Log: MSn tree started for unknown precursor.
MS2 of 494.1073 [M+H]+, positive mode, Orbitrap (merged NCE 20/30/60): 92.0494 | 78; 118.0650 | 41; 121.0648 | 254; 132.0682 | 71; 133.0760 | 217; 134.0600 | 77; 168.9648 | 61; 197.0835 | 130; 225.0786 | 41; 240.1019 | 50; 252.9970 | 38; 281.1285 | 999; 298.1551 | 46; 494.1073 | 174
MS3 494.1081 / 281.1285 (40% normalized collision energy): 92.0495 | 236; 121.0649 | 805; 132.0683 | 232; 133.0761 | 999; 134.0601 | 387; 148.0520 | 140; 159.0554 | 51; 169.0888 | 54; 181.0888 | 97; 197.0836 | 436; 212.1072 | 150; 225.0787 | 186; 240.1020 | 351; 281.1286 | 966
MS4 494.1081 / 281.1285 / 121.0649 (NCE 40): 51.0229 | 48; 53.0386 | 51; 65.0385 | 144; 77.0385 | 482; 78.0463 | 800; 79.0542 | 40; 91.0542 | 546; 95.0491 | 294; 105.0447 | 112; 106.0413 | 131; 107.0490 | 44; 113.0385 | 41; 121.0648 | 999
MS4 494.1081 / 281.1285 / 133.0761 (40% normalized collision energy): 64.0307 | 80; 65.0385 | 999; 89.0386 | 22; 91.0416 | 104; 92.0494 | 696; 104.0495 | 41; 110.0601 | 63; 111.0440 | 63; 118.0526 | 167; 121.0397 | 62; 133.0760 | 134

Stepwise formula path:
C25H25BrN3O3+, minus C8H8BrNO gives C17H17N2O2+, minus C9H8N2O gives C8H9O+
C25H25BrN3O3+, minus C8H8BrNO gives C17H17N2O2+, minus C9H8O2 gives C8H9N2+
Chemical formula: C25H24BrN3O3. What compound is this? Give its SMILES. c1cc(OC)ccc1CC(=O)Nc1ccc(C(C)=NNC(=O)Cc2ccc(Br)cc2)cc1.
